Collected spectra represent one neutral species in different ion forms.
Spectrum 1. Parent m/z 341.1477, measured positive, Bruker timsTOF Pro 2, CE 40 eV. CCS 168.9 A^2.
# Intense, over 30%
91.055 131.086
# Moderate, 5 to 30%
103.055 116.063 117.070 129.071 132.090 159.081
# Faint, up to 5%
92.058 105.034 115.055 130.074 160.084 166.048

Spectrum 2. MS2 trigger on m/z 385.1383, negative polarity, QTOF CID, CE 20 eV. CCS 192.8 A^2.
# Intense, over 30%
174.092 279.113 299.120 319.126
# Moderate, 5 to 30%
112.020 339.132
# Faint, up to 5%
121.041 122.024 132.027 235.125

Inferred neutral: 340.1404 from 341.1477 as [M+H]+, 340.1401 from 385.1383 as [M+HCOO]-
{"formula": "C17H19F3N2O2", "fragments": "from the [M+H]+ precursor, 117.070 C9H9+", "smiles": "c1cccc(CC2(C(=O)N3CC(C(N)=O)C(C(F)(F)F)C3)CC2)c1"}
